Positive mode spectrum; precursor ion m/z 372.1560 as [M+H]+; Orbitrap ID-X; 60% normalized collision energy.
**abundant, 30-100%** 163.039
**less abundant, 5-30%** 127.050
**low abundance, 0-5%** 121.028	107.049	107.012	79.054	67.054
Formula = C19H21N3O5
Precursor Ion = C19H22N3O5+
Fragments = 163.039 C9H7O3+; 127.050 C5H7N2O2+
Groups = amide, methoxy, benzene ring, piperidine, pyrimidine
Smiles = COc1cnc(OC2CCN(C(=O)c3cccc4c3OCCO4)CC2)nc1
